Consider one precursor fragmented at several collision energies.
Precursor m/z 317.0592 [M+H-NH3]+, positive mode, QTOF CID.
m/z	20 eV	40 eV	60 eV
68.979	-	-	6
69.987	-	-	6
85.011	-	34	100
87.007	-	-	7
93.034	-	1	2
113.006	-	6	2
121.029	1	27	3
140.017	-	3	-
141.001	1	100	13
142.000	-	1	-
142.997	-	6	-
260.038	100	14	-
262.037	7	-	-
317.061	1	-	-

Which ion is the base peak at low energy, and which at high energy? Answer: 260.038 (C13H10NO3S+) and 85.011 (C4H5S+), respectively.
Fragmentation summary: 260.038 C13H10NO3S+, 141.001 C6H5O2S+, 85.011 C4H5S+. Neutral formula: C15H15N3O4S. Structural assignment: CSc1ccc(C(=O)Nc2ccc(C(=O)NCC(N)=O)cc2)o1.
